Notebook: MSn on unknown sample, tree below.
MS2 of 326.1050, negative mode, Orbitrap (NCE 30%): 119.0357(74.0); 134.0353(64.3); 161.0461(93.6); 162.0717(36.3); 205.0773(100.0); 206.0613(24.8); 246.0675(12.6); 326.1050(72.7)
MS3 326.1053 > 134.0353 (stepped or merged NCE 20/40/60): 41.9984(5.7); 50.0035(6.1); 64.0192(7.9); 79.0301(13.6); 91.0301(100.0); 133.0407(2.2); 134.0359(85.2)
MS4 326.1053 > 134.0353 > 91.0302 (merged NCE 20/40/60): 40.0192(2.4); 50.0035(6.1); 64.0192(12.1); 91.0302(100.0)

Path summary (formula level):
C16H13FN5O2- -(C10H9FN2O)-> C6H4N3O- -(CHNO)-> C5H3N2-
- How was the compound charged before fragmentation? [M-H]-
- Elemental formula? C16H14FN5O2
- Proposed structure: CC(NC(=O)Cc1nnc(-c2cnccn2)o1)c1ccc(F)cc1
- Proposed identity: N-[1-(4-FLUOROPHENYL)ETHYL]-2-[5-(PYRAZIN-2-YL)-1,3,4-OXADIAZOL-2-YL]ACETAMIDE
